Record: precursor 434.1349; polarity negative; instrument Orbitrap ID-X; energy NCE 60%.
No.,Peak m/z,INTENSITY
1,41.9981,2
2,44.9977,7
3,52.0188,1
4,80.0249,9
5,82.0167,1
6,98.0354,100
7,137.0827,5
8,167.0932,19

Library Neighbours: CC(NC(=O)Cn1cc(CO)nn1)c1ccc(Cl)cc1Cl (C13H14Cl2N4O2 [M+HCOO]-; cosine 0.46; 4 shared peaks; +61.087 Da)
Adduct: [M+HCOO]-
Neutral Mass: 389.1367
Formula: C17H20ClN7O2
Smiles: O=C(Cn1cnnn1)N1CCN(C(=O)NC2CCc3c(Cl)cccc32)CC1
